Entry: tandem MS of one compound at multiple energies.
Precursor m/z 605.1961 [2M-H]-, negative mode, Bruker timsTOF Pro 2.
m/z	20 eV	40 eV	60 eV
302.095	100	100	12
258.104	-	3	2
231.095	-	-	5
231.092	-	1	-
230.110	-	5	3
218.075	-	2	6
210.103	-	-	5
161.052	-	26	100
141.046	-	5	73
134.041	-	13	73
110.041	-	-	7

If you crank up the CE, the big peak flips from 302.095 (C15H13FN3O3-) to 161.052 (C9H6FN2-).
Assign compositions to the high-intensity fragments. 302.095 C15H13FN3O3-; 161.052 C9H6FN2-; 141.046 C9H5N2-
Formula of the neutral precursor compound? C15H14FN3O3
Structure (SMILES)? O=C(O)CN(C(=O)c1ccn(-c2ccccc2F)n1)C1CC1
